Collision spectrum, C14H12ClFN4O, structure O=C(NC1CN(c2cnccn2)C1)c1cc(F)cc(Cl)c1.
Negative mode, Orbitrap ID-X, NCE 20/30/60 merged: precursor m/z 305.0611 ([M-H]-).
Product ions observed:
1) [41.9980,19] <CNO->
2) [94.0404,12] <C4H4N3->
3) [128.9906,39] <C6H3ClF->
4) [171.0011,4]
5) [171.9963,8]
6) [175.0617,4] <C8H7N4O->
7) [198.0118,68]
8) [275.0510,4] <C13H9ClFN4->
9) [305.0603,100] <C14H11ClFN4O->
